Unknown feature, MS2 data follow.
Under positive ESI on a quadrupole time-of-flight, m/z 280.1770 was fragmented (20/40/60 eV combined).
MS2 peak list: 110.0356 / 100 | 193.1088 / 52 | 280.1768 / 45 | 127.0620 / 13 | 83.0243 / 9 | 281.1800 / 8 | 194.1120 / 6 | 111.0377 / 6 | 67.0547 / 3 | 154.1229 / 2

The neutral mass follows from [M+H]+ as 280.1770 - 1.0073 = 279.1697 Da.
8 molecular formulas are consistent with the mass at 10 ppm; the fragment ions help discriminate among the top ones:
C13H21N5O2 +0.7 ppm, 90%
C10H22FN5O3 -3.4 ppm, 59%
C8H22ClN9 +3.8 ppm, 79%
C11H26N3O3P -5.2 ppm, 35%
C11H20F3N5 +9.5 ppm, 90%
Although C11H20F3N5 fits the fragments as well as C13H21N5O2 does, the formula is C13H21N5O2 (+0.7 ppm, RDBE 6).
Main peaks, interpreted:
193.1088 C9H13N4O+, loss of C4H9NO
127.0620 C4H7N4O+, loss of C9H15NO
110.0356 C4H4N3O+, loss of C9H18N2O
67.0547 C5H7+, loss of C8H15N5O2
Annotation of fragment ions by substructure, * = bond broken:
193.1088 *C1CCCC1NC(=O)c1cnn(C)n1
127.0620 *NC(=O)c1cnn(C)n1
110.0356 *C(=O)c1cnn(C)n1
67.0547 *C1CCCC1*
Our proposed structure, Cn1ncc(C(=O)NC2CCCC2N2CCC(O)C2)n1, matches the formula C13H21N5O2.
